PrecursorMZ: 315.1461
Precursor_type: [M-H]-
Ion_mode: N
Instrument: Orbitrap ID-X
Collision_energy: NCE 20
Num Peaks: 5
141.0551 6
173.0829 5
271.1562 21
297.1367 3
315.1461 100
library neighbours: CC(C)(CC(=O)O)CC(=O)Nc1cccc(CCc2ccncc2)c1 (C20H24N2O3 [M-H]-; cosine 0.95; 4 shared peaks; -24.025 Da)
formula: C16H20N4O3
precursor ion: C16H19N4O3-
smiles: CC(C)(CC(=O)O)CC(=O)Nc1cccc(-c2nncn2C)c1
